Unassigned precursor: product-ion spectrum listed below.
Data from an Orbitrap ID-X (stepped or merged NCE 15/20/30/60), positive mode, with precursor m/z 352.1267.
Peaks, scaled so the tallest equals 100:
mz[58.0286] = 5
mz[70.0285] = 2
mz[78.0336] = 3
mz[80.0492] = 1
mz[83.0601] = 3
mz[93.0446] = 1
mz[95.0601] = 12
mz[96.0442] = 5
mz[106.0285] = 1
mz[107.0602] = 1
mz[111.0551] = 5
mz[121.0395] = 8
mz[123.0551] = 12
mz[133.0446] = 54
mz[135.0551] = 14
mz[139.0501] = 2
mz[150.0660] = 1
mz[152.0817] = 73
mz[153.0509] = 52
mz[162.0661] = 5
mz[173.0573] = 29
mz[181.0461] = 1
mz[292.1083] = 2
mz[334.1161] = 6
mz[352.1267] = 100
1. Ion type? [M+H]+
2. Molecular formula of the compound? C17H16F3N3O2
3. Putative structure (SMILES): C(=O)(NC)c1ccc(NC(=O)C(C)c2ccc(C(F)(F)F)cc2)nc1
